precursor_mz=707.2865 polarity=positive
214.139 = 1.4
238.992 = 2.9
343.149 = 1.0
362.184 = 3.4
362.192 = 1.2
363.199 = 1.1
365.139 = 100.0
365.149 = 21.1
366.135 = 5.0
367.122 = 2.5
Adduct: [2M+Na]+
Formula: C18H19FN4O2
Fragments: 365.139 C18H19FN4NaO2+
Instrument: Bruker timsTOF Pro 2
Collision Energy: stepped 20/40/60 eV
Ccs: 247.6
